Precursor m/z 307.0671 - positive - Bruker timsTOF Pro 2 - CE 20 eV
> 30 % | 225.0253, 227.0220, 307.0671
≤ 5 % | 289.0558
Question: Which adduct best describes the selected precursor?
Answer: [M+H]+
Question: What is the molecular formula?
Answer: C15H15ClN2OS
Question: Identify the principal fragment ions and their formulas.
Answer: 225.0253 C10H10ClN2S+
Question: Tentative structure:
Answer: c1(C)sc(NC(=O)C2CCC2)nc1-c1ccc(Cl)cc1
Question: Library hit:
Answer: N-[4-(4-chlorophenyl)-5-methyl-1,3-thiazol-2-yl]cyclobutanecarboxamide
